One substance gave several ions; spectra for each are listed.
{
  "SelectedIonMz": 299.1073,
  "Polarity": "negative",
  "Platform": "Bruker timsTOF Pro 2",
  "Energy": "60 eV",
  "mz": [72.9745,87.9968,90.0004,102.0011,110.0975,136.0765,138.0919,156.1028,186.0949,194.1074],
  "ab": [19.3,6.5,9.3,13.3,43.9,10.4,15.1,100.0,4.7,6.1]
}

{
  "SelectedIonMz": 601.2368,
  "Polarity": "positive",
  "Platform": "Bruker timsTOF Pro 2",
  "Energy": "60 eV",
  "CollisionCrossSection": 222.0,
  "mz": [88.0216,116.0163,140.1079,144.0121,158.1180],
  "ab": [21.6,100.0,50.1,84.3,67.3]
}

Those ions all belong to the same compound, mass 300.1146 from 299.1073 as [M-H]-; 300.1148 from 601.2368 as [2M+H]+.
Which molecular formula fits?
C13H20N2O4S
What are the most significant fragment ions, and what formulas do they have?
from the [M-H]- precursor, 156.1028 C8H14NO2-, 138.0919 C8H12NO-, 110.0975 C7H12N-, 102.0011 C3H4NOS-, 72.9745 C2HOS-
Structural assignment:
OC(=O)CCC1CCCCN1C(=O)CN1CSCC1=O
